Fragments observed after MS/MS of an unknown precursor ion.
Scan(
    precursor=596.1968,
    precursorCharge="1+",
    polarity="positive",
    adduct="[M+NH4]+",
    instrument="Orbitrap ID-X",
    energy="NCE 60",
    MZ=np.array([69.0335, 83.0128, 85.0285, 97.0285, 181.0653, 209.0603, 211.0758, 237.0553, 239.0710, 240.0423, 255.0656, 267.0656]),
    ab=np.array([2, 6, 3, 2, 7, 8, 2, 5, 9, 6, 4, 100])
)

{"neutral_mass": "578.1636", "precursor_ion": "C27H34NO14+", "fragments": "267.0656 C16H11O4+; 240.0423 C14H8O4+; 239.0710 C15H11O3+; 209.0603 C14H9O2+; 83.0128 C4H3O2+", "formula": "C27H30O14", "name": "damnacanthol-3-O-beta-primeveroside", "smiles": "C(O)c1c(OC2OC(COC3OCC(O)C(O)C3O)C(O)C(O)C2O)cc2c(c1OC)C(=O)c1ccccc1C2=O"}
